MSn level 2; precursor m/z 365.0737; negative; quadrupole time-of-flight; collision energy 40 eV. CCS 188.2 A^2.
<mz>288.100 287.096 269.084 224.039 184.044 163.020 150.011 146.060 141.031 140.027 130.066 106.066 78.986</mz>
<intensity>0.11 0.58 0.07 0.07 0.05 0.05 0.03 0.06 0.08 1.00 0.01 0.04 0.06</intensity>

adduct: [M-H]-
formula: C17H19ClN2O3S
smiles: Cc1ccc(N(CC(=O)Nc2ccc(Cl)cc2C)S(C)(=O)=O)cc1
